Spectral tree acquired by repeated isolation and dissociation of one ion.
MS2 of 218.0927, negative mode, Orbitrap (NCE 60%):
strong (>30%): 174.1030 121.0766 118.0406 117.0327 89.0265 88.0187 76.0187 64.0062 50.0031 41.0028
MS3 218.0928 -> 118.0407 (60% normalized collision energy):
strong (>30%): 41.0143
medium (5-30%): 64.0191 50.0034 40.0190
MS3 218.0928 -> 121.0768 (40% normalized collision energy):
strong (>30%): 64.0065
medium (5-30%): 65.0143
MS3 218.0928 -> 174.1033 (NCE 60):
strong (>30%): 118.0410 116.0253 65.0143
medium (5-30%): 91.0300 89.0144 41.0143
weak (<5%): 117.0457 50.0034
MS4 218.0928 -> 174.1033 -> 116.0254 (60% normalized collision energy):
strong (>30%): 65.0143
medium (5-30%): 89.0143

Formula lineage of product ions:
C11H12N3O2- -(C5H8O2)-> C6H4N3-
C11H12N3O2- -(CO2)-> C10H12N3- -(C4H10)-> C6H2N3-
adduct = [M-H]-
formula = C11H13N3O2
smiles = CCC(C)n1ncc2cc(C(=O)O)cnc21
